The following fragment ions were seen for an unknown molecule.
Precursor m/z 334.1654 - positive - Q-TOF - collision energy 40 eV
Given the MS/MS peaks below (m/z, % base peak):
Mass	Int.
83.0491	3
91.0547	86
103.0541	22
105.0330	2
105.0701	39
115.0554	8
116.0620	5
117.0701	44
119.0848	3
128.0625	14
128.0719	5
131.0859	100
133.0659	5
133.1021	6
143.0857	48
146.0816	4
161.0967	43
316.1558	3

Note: [M+H]+ assumed; M = 334.1654 - 1.0073 = 333.1581 Da.
formula_candidates=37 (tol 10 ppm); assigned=C18H23NO5; error=+1.5 ppm; rdbe=8
Going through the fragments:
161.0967 C11H13O+, loss of C7H11NO4
143.0857 C11H11+, loss of C7H13NO5
131.0859 C10H11+, loss of C8H13NO5
117.0701 C9H9+, loss of C9H15NO5
91.0547 C7H7+, loss of C11H17NO5
Substructures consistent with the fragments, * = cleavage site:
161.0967 *C1(c2ccccc2)CCOCC1
Formula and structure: C18H23NO5; O=C(O)CC1CN(C(=O)C2(c3ccccc3)CCOCC2)CCO1
